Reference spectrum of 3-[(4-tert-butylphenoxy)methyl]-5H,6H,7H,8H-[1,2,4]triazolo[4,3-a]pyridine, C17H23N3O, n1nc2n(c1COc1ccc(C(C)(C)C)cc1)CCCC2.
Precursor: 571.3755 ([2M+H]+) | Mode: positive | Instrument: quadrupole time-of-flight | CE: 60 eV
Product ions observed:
Big peaks (above 30% of base peak) | 286.192; 137.095; 136.087
Mid-size peaks (5-30%) | 230.128; 138.093
Collision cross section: 251.4
